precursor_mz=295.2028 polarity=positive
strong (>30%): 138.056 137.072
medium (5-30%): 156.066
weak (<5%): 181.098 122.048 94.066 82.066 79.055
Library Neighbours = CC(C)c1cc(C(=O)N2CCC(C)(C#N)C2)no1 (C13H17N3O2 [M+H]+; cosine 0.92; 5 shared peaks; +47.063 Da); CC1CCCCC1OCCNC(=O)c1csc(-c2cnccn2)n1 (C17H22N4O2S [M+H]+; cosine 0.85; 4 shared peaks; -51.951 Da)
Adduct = [M+H]+
Neutral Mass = 294.1943
Candidate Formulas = C16H26N2O3 (+4.0 ppm), C11H24F2N6O (-8.3 ppm), C9H23FN8O2 (+9.3 ppm), C16H29ClF2 (+10.0 ppm); 15 CHNOPSFCl formulas within 10 ppm
Formula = C16H26N2O3
Precursor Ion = C16H27N2O3+
Rdbe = 5
Smiles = CC(C)c1cc(C(=O)N2CCOC(C(C)(C)C)CC2)no1
Instrument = Bruker timsTOF Pro 2
Collision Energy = 60 eV
Ccs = 174.4
